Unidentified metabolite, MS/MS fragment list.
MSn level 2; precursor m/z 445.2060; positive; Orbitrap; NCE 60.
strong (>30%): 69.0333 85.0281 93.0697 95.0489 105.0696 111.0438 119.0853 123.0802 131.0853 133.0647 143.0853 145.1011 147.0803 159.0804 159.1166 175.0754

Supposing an [M+H]+ ion, M works out to 445.2060 - 1.0073 = 444.1987 Da.
5 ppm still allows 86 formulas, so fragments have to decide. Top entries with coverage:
C26H34ClO2P +0.5 ppm, 100%
C20H27F3N4O4 +0.6 ppm, 100%
C18H24N10O4 +1.2 ppm, 100%
C21H32O10 -1.9 ppm, 100%
Tied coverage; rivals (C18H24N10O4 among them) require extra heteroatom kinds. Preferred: C21H32O10, -1.9 ppm, RDBE 6.
Main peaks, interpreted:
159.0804 C11H11O+, loss of C10H22O9
147.0803 C10H11O+, loss of C11H22O9
131.0853 C10H11+, loss of C11H22O10
119.0853 C9H11+, loss of C12H22O10
111.0438 C6H7O2+, loss of C15H26O8
105.0696 C8H9+, loss of C13H24O10
95.0489 C6H7O+, loss of C15H26O9
Cleaved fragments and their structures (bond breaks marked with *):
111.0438 *C=CC(C)=CC(=O)O
95.0489 *C=CC(C)=CC(*)=O
Biosynthetic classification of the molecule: Terpenoids / Apocarotenoids
Formula C21H32O10 - structure OC1C(O)C(CO)OC(OC2CC3(C)COC(C)(C2)C3(O)C=CC(C)=CC(=O)O)C1O.
